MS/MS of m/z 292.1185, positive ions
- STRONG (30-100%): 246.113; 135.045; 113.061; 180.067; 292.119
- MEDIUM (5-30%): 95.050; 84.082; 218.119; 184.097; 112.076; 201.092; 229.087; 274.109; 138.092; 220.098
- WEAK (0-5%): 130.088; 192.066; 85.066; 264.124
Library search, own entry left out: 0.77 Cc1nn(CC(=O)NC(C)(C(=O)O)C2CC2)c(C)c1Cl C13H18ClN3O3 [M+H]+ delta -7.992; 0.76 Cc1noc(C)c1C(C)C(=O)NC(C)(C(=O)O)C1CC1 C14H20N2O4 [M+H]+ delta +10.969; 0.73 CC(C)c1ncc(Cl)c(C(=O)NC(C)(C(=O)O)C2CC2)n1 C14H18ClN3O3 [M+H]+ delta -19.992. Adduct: [M+H]+. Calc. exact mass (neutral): 291.1107. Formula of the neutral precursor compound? C15H17NO5. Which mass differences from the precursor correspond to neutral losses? CH2O2 (formic acid (or H2O + CO)) to 246.113. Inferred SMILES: CC(NC(=O)C1COc2ccccc2O1)(C(=O)O)C1CC1. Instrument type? Bruker timsTOF Pro 2. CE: 20 eV. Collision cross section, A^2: 159.2.
